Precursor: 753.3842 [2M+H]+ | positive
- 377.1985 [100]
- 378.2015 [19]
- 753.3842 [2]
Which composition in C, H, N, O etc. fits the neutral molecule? C22H24N4O2
Calc. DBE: 13
Which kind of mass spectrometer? Bruker timsTOF Pro 2
Which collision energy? 20 eV
Collision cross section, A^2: 274.5
